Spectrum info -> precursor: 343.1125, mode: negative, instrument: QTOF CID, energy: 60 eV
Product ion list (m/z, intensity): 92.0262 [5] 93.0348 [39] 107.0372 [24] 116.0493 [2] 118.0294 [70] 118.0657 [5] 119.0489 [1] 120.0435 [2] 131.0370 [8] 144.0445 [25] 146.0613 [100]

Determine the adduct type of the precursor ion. [M-H]-. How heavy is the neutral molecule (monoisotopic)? 344.1195. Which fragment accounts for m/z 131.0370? C8H5NO-. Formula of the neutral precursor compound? C18H20N2O3S. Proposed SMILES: Cc1cccc(CS(=O)(=O)NCC(C)c2nc3ccccc3o2)c1.
